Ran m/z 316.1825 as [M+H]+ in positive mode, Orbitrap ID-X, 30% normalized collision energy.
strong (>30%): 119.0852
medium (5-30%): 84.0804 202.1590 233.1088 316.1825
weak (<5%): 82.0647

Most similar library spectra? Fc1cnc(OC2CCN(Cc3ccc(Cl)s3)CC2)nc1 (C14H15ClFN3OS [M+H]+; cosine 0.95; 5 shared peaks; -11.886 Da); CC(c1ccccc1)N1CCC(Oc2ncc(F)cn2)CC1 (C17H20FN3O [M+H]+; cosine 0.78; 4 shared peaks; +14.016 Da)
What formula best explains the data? C18H22FN3O
Determine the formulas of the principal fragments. 202.1590 C14H20N+; 119.0852 C9H11+; 84.0804 C5H10N+
What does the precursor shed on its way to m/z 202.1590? C4H3FN2O
Diagnostic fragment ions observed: 84.0804 = tetrahydropyridinium (piperidine type)
What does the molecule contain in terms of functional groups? tertiary amine; benzene ring; piperidine; pyrimidine; aryl fluoride
Annotation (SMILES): Cc1ccc(C)c(CN2CCC(Oc3ncc(F)cn3)CC2)c1
